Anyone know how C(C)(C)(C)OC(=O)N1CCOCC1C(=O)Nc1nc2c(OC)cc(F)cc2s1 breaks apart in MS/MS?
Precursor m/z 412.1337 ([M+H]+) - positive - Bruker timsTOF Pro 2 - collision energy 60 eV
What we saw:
**dominant (above 30% of base peak)** 86.0609 [C4H8NO+], 184.0106 [C7H5FN2OS+], 199.0341 [C8H8FN2OS+]
**minor (below 5%)** 156.9993
CCS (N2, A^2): 197.8
